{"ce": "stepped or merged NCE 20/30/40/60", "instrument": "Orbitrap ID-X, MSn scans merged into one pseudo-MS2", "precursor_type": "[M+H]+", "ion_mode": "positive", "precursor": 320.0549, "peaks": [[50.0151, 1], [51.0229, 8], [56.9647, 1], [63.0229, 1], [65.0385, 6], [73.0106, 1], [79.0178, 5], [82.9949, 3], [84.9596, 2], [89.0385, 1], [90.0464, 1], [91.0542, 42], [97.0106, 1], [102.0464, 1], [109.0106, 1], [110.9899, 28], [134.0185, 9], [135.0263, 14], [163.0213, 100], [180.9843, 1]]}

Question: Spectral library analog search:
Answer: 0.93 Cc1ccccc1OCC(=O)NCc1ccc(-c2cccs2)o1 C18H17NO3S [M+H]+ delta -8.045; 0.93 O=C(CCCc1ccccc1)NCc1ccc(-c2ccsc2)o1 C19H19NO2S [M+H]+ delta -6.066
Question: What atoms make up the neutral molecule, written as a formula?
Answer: C16H11F2NO2S
Question: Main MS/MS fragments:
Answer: 163.0213 C9H7OS+, 135.0263 C8H7S+, 134.0185 C8H6S+, 65.0385 C5H5+, 51.0229 C4H3+
Question: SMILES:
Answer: O=C(NCc1ccc(-c2ccsc2)o1)c1c(F)cccc1F
